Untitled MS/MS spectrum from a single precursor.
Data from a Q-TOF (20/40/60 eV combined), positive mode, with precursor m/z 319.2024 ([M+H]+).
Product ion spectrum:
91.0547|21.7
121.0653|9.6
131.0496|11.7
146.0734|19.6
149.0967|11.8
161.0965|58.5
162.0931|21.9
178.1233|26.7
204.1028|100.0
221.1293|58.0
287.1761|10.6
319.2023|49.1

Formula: C18H26N2O3
Name: N-(1-cyclopropyl-2-methoxyethyl)-6-methoxy-2,3,4,5-tetrahydro-1H-3-benzazepine-3-carboxamide
Smiles: COCC(NC(=O)N1CCc2cccc(OC)c2CC1)C1CC1
